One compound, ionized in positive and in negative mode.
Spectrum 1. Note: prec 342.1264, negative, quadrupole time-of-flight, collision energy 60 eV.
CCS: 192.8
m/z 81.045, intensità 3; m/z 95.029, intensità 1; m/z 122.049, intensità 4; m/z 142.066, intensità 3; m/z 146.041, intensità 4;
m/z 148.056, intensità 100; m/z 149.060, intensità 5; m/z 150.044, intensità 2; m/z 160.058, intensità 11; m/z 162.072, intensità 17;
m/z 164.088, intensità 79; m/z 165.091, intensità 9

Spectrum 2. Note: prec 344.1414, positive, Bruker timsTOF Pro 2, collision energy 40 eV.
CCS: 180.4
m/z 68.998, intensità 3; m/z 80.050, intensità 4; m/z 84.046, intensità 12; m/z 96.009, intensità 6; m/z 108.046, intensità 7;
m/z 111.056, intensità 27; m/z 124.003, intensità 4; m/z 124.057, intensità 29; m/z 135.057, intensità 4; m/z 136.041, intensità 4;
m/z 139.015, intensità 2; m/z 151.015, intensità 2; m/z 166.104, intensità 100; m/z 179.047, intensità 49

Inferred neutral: 343.1337 from 342.1264 as [M-H]-; 343.1341 from 344.1414 as [M+H]+
Question: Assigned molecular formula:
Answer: C18H18FN3O3
Question: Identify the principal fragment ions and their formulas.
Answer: from the [M+H]+ precursor, 179.047 C8H7N2O3+, 166.104 C10H13FN+, 124.057 C7H7FN+, 124.003 C5H2NO3+
Question: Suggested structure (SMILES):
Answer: CC1(C)CN(C(=O)c2c[nH]c(=O)n(C3CC3)c2=O)c2cc(F)ccc21
